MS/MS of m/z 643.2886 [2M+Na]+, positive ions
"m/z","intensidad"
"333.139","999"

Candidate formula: C16H20F2N2O2
What's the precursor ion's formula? C32H40F4N4NaO4+
MS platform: Bruker timsTOF Pro 2
Collision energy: 40 eV
Collision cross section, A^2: 235.7
